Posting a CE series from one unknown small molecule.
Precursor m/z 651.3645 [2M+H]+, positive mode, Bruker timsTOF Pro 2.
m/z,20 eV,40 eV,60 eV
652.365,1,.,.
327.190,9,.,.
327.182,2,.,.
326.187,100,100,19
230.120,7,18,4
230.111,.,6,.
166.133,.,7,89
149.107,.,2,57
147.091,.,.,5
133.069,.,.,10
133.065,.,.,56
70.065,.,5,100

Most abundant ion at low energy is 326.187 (C19H24N3O2+); at high energy it is 70.065 (C4H8N+).
Base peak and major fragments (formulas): 326.187 C19H24N3O2+; 230.120 C14H16NO2+; 166.133 C9H16N3+; 149.107 C9H13N2+; 133.065 C9H9O+; 70.065 C4H8N+. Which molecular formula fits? C19H23N3O2. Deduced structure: Cc1n[nH]c(C)c1C1CCCN1C(=O)Cc1ccc2c(c1)CCO2.
